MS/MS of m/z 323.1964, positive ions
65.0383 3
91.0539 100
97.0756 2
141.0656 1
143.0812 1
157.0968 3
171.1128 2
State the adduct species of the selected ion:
[M+H]+
Candidate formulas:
C15H28F2N2OS (+0.3 ppm), C17H26N2O4 (-0.4 ppm), C12H27ClN6O2 (+2.2 ppm); 11 CHNOPSFCl formulas within 5 ppm
Top-ranked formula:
C17H26N2O4
Major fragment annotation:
157.0968 C7H13N2O2+; 91.0539 C7H7+
Mass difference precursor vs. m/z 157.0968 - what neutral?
C10H14O2
2D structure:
CCOC(=O)N1CCN(CC(O)COCc2ccccc2)CC1
MS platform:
Orbitrap ID-X
Energy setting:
NCE 60
